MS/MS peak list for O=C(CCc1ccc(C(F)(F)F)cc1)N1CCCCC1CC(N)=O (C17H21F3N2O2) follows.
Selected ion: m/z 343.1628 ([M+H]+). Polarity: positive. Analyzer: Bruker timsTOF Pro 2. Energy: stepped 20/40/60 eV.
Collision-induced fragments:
326.137,"1000" "C17H19F3NO2+"
84.081,"791" "C5H10N+"
284.126,"743" "C15H17F3NO+"
173.058,"97" "C9H8F3+"
133.046,"80"
153.052,"64"
126.092,"42" "C7H12NO+"
